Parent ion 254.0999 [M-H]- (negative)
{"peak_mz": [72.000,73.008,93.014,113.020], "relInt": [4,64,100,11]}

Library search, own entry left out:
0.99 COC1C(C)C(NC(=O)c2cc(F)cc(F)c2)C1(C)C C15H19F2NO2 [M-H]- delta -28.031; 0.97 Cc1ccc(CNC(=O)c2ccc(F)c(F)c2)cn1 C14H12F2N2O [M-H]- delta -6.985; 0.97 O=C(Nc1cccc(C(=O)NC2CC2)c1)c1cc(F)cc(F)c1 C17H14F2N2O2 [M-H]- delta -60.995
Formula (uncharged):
C13H15F2NO2
Note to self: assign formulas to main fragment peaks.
113.020 C6H3F2-; 93.014 C6H2F-; 73.008 C6H-; 72.000 C6-
What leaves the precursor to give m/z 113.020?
C7H11NO2
Annotated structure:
O=C(NC1CCC(O)CC1)c1cc(F)cc(F)c1
MS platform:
Bruker timsTOF Pro 2
Which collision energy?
60 eV
CCS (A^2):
157.8
